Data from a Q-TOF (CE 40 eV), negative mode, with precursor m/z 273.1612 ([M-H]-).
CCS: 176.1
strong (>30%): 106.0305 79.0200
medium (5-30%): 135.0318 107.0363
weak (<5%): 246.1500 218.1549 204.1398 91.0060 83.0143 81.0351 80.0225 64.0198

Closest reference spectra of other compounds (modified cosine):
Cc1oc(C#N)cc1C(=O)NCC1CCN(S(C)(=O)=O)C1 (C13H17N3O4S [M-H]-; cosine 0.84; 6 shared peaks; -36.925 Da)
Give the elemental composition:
C16H22N2O2
Precursor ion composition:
C16H21N2O2-
Which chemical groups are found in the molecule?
amide, nitrile, furan
Structure, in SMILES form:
C(C)C1CCC(CNC(=O)c2cc(C#N)oc2C)CC1
What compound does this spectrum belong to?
5-cyano-N-[(4-ethylcyclohexyl)methyl]-2-methylfuran-3-carboxamide
